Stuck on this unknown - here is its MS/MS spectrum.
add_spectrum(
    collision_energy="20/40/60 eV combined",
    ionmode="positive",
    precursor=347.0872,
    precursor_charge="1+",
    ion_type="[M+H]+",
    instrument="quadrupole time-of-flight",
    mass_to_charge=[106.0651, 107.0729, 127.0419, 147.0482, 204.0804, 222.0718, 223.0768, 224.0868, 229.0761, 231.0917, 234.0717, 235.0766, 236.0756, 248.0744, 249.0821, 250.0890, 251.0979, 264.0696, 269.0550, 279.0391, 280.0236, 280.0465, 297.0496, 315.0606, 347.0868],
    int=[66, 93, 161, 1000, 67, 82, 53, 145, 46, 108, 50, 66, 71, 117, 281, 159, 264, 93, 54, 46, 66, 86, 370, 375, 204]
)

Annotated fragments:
315.0606 C16H12FN2O2S+; 297.0496 C16H10FN2OS+; 107.0729 C7H9N+
The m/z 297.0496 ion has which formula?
C16H10FN2OS+
Can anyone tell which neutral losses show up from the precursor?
CH4O (methanol) to 315.0606
Assigned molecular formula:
C17H15FN2O3S
Predicted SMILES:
COCc1cccc(NS(=O)(=O)c2ccc(F)c3ncccc23)c1
Compound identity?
8-fluoro-N-[3-(methoxymethyl)phenyl]quinoline-5-sulfonamide
